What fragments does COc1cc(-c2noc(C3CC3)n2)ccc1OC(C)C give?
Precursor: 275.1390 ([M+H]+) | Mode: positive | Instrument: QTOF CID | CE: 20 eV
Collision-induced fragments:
productMz=69.0341 | y=60
productMz=133.0401 | y=29
productMz=163.0507 | y=12
productMz=165.0662 | y=71
productMz=173.0712 | y=3
productMz=191.0458 | y=6
productMz=201.0666 | y=6
productMz=205.0975 | y=6
productMz=207.1133 | y=100
productMz=233.0926 | y=20
productMz=247.1443 | y=4
productMz=275.1398 | y=49
